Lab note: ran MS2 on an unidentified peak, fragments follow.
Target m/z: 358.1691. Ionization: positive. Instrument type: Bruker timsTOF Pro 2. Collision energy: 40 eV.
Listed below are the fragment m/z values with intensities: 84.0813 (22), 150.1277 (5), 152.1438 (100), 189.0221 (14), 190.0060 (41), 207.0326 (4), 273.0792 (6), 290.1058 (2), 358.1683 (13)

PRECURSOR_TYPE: [M+H]+
Identify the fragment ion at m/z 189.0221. C10H6ClN2+
Mass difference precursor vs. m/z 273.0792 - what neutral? C5H11N
Molecular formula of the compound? C20H24ClN3O
Present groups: amide; tertiary amine; benzene ring; pyridine; piperidine; aryl chloride
Deduced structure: O=C(NC1CCN(C2CCCC2)CC1)c1cc(Cl)cc2cccnc12
What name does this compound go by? 6-chloro-N-(1-cyclopentylpiperidin-4-yl)quinoline-8-carboxamide
